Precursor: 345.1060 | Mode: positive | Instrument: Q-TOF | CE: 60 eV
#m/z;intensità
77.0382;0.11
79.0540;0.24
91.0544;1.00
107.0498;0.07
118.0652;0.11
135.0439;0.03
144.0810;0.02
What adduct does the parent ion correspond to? [M+H]+. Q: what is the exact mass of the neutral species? 344.0984. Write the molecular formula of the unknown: C15H15F3N2O4. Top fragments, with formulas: 135.0439 C8H7O2+; 118.0652 C8H8N+; 91.0544 C7H7+; 79.0540 C6H7+; 77.0382 C6H5+. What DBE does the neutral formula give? 8. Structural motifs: carboxylic acid, amide, lactam, benzene ring, trifluoromethyl. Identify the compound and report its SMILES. c1cccc(C(C(=O)O)N2CCC(NC(=O)CC(F)(F)F)C2=O)c1. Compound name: 2-[2-oxo-3-(3,3,3-trifluoropropanamido)pyrrolidin-1-yl]-2-phenylacetic acid.
